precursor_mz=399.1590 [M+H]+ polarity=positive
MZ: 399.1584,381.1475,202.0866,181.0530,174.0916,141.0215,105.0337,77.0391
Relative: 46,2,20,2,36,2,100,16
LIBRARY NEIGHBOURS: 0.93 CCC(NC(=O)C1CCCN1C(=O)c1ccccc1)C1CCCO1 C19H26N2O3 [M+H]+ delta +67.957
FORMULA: C21H23ClN4O2
SMILES: O=C(NC1CCN(c2ncccc2Cl)C1)C1CCCN1C(=O)c1ccccc1
INSTRUMENT: Bruker timsTOF Pro 2
COLLISION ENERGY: 20/40/60 eV combined
CCS: 189.2
